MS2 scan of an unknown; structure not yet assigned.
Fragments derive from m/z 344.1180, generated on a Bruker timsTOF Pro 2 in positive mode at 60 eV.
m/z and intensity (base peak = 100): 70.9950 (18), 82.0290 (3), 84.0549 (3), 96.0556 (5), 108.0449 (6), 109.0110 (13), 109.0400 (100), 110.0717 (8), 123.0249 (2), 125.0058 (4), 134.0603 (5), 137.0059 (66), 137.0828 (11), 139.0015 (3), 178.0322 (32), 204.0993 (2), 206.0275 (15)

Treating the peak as [M+H]+ leaves a neutral of 344.1180 - 1.0073 = 343.1107 Da.
formula_candidates=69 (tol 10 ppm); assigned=C16H17N5O2S; error=+1.2 ppm; rdbe=11
MS2 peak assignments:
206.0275 C10H8NO2S+, loss of C6H10N4
178.0322 C9H8NOS+, loss of C7H10N4O
137.0828 C6H9N4+, loss of C10H9NO2S
110.0717 C5H8N3+, loss of C11H10N2O2S
96.0556 C4H6N3+, loss of C12H12N2O2S
Substructures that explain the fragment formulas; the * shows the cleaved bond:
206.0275 *C(=O)c1sc(-c2ccc(C)o2)nc1C
178.0322 *c1sc(-c2ccc(C)o2)nc1C
137.0828 *N1CCn2c(C)nnc2C1
Solution: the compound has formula C16H17N5O2S and SMILES Cc1ccc(-c2nc(C)c(C(=O)N3CCn4c(C)nnc4C3)s2)o1.
